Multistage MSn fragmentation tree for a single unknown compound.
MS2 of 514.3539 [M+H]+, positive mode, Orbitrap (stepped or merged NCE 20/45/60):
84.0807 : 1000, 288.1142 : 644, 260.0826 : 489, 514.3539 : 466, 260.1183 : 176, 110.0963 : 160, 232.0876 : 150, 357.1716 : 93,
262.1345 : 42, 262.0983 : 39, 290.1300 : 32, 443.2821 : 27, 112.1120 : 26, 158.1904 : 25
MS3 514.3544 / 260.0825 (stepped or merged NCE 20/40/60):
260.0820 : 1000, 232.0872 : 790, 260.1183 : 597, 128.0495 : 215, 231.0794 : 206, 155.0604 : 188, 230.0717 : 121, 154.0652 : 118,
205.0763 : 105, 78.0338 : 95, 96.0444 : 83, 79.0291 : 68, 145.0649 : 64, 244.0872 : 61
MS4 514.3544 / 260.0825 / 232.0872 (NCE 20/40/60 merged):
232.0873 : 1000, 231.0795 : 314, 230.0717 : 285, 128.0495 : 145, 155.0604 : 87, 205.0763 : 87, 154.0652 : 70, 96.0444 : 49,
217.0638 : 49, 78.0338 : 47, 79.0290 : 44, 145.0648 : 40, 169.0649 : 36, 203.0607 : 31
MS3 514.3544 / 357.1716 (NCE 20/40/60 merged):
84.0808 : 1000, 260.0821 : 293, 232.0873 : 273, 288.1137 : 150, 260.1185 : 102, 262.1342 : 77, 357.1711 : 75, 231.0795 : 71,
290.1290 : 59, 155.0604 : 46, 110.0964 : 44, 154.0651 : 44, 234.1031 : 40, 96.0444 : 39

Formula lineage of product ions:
C32H44N5O+, minus C16H34N2 gives C16H10N3O+, minus CO gives C15H10N3+
C32H44N5O+, minus C10H23N gives C22H21N4O+
MolecularFormula: C32H43N5O
Structure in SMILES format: C(CC(C)C)N(CCC(C)C)C(=O)c1ccc2nc(-c3ccc(C#N)cc3)c(CCCN3CCCC3)n2c1
